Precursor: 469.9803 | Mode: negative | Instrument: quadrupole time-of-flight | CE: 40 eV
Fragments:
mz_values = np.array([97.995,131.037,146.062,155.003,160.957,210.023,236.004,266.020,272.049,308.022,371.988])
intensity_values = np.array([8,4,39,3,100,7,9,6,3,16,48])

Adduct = [M-H]-
Formula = C18H15Cl2N3O4S2
Smiles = CC(Oc1ccc(Cl)cc1Cl)C(=O)Nc1ccc(S(=O)(=O)Nc2nccs2)cc1
